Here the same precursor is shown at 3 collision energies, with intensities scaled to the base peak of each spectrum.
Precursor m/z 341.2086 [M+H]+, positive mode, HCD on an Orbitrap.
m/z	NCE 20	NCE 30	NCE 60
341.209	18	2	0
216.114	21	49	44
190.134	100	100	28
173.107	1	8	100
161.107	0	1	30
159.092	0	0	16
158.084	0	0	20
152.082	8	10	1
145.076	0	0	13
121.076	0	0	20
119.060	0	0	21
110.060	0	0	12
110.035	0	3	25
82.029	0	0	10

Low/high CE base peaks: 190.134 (C11H16N3+) / 173.107 (C11H13N2+).
1. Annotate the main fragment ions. 216.114 C12H14N3O+; 190.134 C11H16N3+; 173.107 C11H13N2+; 161.107 C10H13N2+; 159.092 C10H11N2+; 158.084 C10H10N2+; 152.082 C7H10N3O+; 145.076 C9H9N2+
2. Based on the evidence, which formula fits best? C18H24N6O
3. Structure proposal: CC(C)n1cc(NC(=O)N2Cc3ncccc3N3CCCC3C2)cn1
